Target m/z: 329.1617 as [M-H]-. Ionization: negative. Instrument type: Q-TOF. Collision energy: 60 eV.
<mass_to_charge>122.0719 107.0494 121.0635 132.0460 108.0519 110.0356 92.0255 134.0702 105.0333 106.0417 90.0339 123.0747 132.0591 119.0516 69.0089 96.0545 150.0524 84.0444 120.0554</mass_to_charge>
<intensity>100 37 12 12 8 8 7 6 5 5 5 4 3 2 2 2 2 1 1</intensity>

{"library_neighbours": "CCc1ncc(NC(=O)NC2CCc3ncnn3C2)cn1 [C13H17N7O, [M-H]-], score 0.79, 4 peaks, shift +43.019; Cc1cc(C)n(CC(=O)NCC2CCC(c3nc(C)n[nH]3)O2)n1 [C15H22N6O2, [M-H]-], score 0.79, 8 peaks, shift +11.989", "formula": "C17H22N4O3", "smiles": "COc1cc(C)ccc1C(=O)NCC1CCOC1c1nnc(C)[nH]1", "name": "2-methoxy-4-methyl-N-{[(2S,3S)-2-(5-methyl-4H-1,2,4-triazol-3-yl)oxolan-3-yl]methyl}benzamide"}
